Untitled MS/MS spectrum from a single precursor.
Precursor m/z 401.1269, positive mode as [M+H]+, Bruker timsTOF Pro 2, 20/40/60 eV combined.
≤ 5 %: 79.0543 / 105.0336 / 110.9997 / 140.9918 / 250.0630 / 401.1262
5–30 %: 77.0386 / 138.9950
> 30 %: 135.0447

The [M+H]+ assignment implies a neutral mass of 401.1269 - 1.0073 = 400.1196 Da.
Elemental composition C21H21ClN2O4 (+1.6 ppm, RDBE 12), picked from 182 formulas within 10 ppm.
Proposed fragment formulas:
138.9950 C7H4ClO+, loss of C14H18N2O3
135.0447 C8H7O2+, loss of C13H15ClN2O2; methylenedioxybenzyl or methoxybenzoyl
77.0386 C6H5+, loss of C15H17ClN2O4; phenyl
Cleaved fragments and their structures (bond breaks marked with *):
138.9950 *C(=O)c1ccc(Cl)cc1
135.0447 *Cc1ccc2c(c1)OCO2
77.0386 *c1ccc(*)cc1
Candidate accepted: O=C(NCc1ccc2c(c1)OCO2)C1CCCN(C(=O)c2ccc(Cl)cc2)C1, C21H21ClN2O4.
